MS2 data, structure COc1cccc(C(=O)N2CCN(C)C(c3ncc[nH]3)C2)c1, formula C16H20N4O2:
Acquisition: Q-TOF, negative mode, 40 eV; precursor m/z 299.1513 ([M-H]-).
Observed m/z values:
|| Peak m/z || norm. int. ||
|| 80.0372 || 6 ||
|| 81.0455 || 17 ||
|| 92.0265 || 3 ||
|| 93.0454 || 10 ||
|| 106.0410 || 5 ||
|| 107.0493 || 43 ||
|| 107.0574 || 6 ||
|| 108.0593 || 5 ||
|| 120.0582 || 3 ||
|| 121.0664 || 4 ||
|| 122.0722 || 100 ||
|| 134.0360 || 5 ||
|| 146.0221 || 5 ||
|| 148.0394 || 7 ||
|| 200.0573 || 4 ||
|| 201.0620 || 6 ||
|| 201.0683 || 5 ||
|| 215.0844 || 5 ||
|| 299.1505 || 8 ||
CCS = 166.7
